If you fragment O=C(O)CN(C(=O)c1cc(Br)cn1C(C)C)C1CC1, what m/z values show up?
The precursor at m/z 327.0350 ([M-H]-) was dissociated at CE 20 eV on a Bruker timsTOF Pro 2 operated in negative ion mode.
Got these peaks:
strong (>30%): 240.9981 [C9H10BrN2O-] 283.0453 [C12H16BrN2O-] 327.0352 [C13H16BrN2O3-]
medium (5-30%): 96.0456 [C5H6NO-] 143.9455 [C4H3BrN-] 243.0140 [C9H12BrN2O-]
weak (<5%): 78.9187 [Br-] 200.9662 [C6H6BrN2O-]
